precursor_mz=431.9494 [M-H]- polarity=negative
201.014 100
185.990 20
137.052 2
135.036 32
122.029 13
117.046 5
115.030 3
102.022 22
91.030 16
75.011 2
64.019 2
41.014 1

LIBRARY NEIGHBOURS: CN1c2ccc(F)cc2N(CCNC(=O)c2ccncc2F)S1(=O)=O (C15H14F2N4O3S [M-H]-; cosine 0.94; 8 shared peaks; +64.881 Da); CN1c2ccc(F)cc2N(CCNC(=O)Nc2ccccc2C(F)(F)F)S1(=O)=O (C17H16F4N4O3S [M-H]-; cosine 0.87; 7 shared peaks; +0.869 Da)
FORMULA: C14H13BrFN3O3S2
PRECURSOR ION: C14H12BrFN3O3S2-
RDBE: 9
SMILES: CN1c2ccc(F)cc2N(CCNC(=O)c2cc(Br)cs2)S1(=O)=O
INSTRUMENT: Orbitrap ID-X, MSn scans merged into one pseudo-MS2
COLLISION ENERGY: NCE 15/20/40/60 merged
